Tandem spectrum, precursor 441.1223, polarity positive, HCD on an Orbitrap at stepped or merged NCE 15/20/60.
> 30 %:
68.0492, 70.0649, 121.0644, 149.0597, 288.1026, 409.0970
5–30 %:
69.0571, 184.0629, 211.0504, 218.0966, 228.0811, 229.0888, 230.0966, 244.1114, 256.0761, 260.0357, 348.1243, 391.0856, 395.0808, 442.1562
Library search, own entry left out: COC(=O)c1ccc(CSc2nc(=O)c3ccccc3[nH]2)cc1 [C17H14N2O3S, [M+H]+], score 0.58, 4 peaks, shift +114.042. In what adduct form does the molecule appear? [M+H]+. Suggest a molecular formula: C23H21ClN2O5. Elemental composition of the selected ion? C23H22ClN2O5+. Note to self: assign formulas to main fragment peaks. 288.1026 C19H14NO2+, 149.0597 C9H9O2+, 121.0644 C8H9O+. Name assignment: RSL3. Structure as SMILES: COC(=O)c1ccc(C2c3[nH]c4ccccc4c3CC(C(=O)OC)N2C(=O)CCl)cc1.
